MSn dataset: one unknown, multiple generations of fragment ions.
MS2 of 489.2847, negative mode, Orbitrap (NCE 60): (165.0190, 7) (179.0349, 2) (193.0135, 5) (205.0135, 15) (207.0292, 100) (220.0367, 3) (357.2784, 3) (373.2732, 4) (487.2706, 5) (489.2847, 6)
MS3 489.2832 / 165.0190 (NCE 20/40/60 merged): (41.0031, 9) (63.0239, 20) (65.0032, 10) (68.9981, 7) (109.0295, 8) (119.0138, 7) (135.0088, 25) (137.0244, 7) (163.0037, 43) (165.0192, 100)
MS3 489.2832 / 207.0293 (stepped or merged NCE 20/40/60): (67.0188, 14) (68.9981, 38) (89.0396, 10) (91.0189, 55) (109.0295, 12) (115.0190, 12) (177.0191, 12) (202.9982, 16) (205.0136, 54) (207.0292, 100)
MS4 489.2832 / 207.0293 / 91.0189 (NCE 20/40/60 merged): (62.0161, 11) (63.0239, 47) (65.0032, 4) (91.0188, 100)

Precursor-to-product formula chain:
C28H41O7-, minus C20H36O3 gives C8H5O4-
C28H41O7-, minus C18H34O2 gives C10H7O5-
Question: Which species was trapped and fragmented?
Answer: [M-H]-
Question: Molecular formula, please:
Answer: C28H42O7
Question: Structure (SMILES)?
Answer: CC(C)CC(c1c(O)c(C=O)c(O)c(C=O)c1O)C1CCC(C)(O)C2CC(C(C)(C)O)CCC12C
Question: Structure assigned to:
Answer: Macrocarpal J
